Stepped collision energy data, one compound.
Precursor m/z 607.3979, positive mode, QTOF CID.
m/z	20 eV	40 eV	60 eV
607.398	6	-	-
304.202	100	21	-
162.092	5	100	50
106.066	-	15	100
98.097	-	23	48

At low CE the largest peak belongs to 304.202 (C17H26N3O2+); by high CE, 106.066 (C7H8N+) is largest.
ADDUCT	[2M+H]+
FRAGMENTS	304.202 C17H26N3O2+, 162.092 C10H12NO+, 106.066 C7H8N+, 98.097 C6H12N+
FORMULA	C17H25N3O2
SMILES	CCNC(=O)c1ccc(CNC(=O)C2(N)CCCCC2)cc1
